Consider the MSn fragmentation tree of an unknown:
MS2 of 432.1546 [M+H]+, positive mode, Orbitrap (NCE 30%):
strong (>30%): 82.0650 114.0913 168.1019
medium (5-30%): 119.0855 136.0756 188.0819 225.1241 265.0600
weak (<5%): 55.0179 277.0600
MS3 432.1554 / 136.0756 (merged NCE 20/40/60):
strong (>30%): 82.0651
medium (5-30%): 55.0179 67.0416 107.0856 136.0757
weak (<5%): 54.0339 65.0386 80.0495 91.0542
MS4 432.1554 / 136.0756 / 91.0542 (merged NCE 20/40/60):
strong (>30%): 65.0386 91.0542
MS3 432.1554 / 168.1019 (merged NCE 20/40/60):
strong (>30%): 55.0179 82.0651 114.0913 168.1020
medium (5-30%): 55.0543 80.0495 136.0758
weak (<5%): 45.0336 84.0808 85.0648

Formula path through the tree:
C19H23ClN7O3+, minus C11H13ClN6O2 gives C8H10NO+, minus CH3NO gives C7H7+
C19H23ClN7O3+, minus C10H9ClN6O gives C9H14NO2+
Formula: C19H22ClN7O3
Smiles: C=CC(=O)N1CC(COc2nc(Nc3cnn(C)c3)nc3[nH]cc(Cl)c23)C(OC)C1
